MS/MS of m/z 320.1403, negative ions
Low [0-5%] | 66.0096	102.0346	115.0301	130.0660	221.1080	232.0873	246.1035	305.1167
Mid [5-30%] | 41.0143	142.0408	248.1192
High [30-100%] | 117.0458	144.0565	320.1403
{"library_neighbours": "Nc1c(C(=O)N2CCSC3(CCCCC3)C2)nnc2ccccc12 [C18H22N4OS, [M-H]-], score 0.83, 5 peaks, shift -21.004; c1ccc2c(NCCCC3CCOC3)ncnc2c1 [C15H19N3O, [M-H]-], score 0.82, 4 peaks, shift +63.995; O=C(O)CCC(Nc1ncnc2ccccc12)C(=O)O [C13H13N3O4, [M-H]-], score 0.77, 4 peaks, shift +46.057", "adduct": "[M-H]-", "formula": "C19H19N3O2", "precursor_ion": "C19H18N3O2-", "smiles": "CCOC(=O)c1nc(NC(C)c2ccccc2)c2ccccc2n1", "instrument": "Orbitrap ID-X, MSn scans merged into one pseudo-MS2", "collision_energy": "NCE 20/40/45/60 merged"}
